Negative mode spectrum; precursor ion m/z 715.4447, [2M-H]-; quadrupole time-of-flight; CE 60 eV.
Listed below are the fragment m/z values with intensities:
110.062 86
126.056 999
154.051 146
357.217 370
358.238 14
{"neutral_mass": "358.2256", "precursor_ion": "C42H59N4O6-", "formula": "C21H30N2O3", "smiles": "Cc1ccc(CCC2CCN(C(=O)CN3CCCC3C(=O)O)CC2)cc1"}
